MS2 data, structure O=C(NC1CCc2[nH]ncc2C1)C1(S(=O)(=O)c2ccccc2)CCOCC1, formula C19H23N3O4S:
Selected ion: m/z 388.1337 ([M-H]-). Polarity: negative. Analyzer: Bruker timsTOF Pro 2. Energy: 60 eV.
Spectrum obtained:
LARGE: 118.0660 141.0019 [C6H5O2S-]
MEDIUM: 63.9630 [O2S-] 77.0400 [C6H5-] 92.0509 [C6H6N-] 93.0351 [C6H5O-] 116.0509 149.0275 [C5H9O3S-]
SMALL: 81.0463 [C4H5N2-] 212.1194 [C13H14N3-]
